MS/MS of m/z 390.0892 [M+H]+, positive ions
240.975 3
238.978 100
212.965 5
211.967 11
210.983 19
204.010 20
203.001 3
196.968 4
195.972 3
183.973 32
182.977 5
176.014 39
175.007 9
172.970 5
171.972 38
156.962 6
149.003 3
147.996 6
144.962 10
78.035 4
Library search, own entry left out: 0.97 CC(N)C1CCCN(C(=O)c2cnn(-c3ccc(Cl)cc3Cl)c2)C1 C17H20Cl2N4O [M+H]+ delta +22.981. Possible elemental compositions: C18H17Cl2N5O (+2.3 ppm), C26H12FNO2 (-8.4 ppm), C12H19F3N3O4PS (+8.5 ppm); 171 CHNOPSFCl formulas within 10 ppm. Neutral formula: C18H17Cl2N5O. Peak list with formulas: 238.978 C10H5Cl2N2O+; 210.983 C9H5Cl2N2+; 195.972 C9H4Cl2N+; 175.007 C9H4ClN2+; 144.962 C6H3Cl2+; 78.035 C5H4N+. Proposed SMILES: CN(C)Cc1ccnc(NC(=O)c2cnn(-c3ccc(Cl)cc3Cl)c2)c1. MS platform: Bruker timsTOF Pro 2. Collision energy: 60 eV. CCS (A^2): 205.7.
